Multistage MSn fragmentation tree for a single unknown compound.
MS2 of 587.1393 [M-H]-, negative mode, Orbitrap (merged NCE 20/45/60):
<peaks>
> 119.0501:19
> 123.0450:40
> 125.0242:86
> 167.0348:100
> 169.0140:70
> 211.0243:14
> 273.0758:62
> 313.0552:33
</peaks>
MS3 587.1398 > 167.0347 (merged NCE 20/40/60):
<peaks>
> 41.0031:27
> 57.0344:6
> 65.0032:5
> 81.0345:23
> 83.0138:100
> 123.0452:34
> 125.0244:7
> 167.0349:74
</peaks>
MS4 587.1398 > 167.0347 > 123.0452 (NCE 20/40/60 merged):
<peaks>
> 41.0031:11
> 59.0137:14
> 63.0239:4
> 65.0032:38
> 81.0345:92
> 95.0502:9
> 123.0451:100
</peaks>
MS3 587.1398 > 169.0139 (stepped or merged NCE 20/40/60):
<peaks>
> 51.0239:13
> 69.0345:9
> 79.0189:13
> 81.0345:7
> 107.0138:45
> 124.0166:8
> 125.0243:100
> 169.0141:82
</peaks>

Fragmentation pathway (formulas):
C28H27O14- -(C20H20O10)-> C8H7O4- -(CO2)-> C7H7O2-
C28H27O14- -(C21H22O9)-> C7H5O5-
Formula	C28H28O14
Class	Flavonoids / Flavonoid glycosides
Smiles	O=C(OCC1OC(Oc2cc(O)c(C(=O)CCc3ccc(O)cc3)c(O)c2)C(O)C(O)C1O)c1cc(O)c(O)c(O)c1
